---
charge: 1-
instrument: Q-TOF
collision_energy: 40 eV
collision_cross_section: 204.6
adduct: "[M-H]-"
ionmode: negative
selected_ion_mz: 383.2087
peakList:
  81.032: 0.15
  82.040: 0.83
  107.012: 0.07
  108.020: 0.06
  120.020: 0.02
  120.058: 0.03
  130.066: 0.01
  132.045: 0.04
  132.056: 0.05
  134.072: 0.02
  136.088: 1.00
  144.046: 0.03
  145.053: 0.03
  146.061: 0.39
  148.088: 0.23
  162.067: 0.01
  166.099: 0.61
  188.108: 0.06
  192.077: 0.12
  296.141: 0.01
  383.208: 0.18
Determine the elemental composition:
C21H28N4O3
Which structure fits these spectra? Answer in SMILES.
CCCOc1ccc2c(c1)CCN(C(=O)Nc1ccnn1CC1CCOC1)C2
